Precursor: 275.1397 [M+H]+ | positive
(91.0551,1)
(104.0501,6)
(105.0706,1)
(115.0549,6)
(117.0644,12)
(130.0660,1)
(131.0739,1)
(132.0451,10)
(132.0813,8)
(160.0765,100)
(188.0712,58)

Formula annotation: C15H18N2O3. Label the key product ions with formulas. 188.0712 C11H10NO2+, 160.0765 C10H10NO+, 132.0451 C8H6NO+. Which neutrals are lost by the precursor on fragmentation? C4H9NO (morpholine) to 188.0712. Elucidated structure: O=C(c1cccc(N2CCCC2=O)c1)N1CCOCC1. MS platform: Bruker timsTOF Pro 2. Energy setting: 40 eV. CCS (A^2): 163.0.
